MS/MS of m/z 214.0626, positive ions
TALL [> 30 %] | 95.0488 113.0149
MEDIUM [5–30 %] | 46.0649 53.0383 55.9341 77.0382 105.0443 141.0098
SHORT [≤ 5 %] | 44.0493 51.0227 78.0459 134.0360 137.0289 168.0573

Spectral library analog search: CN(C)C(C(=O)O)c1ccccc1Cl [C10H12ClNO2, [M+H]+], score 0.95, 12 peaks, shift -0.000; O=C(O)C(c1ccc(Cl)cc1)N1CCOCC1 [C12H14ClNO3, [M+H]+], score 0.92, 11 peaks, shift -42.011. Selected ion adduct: [M+H]+. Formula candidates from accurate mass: C10H12ClNO2 (-1.6 ppm), C8H8FN3O3 (+1.7 ppm), C5H9F2N3O4 (-3.7 ppm); 6 CHNOPSFCl formulas within 5 ppm. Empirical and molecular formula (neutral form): C10H12ClNO2. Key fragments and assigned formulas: 141.0098 C7H6ClO+, 113.0149 C6H6Cl+, 77.0382 C6H5+, 46.0649 C2H8N+. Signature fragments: 77.0382 = phenyl. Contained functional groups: carboxylic acid, tertiary amine, benzene ring, aryl chloride. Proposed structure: c1cc(C(C(=O)O)N(C)C)ccc1Cl. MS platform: Orbitrap ID-X. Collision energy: 60% (normalized).
